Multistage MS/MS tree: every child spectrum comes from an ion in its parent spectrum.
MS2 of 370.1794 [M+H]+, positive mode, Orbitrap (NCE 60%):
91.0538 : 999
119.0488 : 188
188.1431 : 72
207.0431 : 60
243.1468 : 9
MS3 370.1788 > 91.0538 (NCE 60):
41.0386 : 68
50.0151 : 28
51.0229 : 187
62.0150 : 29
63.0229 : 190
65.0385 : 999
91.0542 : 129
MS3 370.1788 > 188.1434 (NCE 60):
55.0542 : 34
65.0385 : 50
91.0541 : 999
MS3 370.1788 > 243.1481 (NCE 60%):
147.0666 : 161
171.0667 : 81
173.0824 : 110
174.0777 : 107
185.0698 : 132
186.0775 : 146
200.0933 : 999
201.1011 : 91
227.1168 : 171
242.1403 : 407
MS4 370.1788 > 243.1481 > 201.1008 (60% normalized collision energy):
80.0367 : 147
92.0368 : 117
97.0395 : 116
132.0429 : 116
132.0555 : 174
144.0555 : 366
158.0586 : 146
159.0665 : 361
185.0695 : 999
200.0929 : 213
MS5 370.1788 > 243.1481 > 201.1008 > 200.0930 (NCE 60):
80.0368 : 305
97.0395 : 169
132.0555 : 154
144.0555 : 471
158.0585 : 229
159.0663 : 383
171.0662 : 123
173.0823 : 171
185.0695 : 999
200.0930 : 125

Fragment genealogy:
C20H25ClN5+ -(C13H18ClN5)-> C7H7+
C20H25ClN5+ -(C7H7ClN4)-> C13H18N+
C20H25ClN5+ -(C7H8Cl)-> C13H17N5+ -(C3H6)-> C10H11N5+ -(H)-> C10H10N5+
- what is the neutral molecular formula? C20H24ClN5
- Proposed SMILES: CC1CCN(Cc2ccccc2)CC1N(C)c1nc(Cl)nc2[nH]ccc12
- Structure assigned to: N-((3S,4S)-1-benzyl-4-methylpiperidin-3-yl)-2-chloro-N-methyl-7H-pyrrolo[2,3-d]pyrimidin-4-amine
